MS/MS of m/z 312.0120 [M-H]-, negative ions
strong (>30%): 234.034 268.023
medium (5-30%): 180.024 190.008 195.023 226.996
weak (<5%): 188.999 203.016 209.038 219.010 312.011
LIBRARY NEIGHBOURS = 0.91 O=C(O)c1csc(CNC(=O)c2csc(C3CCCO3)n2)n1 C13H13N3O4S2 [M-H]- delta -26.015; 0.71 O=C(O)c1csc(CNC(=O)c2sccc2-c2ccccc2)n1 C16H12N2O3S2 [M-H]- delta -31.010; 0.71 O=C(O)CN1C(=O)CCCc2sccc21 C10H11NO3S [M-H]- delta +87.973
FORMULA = C11H11N3O4S2
FRAGMENTS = 268.023 C10H10N3O2S2-
RDBE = 8
SMILES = COCc1nc(C(=O)NCc2nc(C(=O)O)cs2)cs1
INSTRUMENT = Bruker timsTOF Pro 2
COLLISION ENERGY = 20 eV
CCS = 173.9
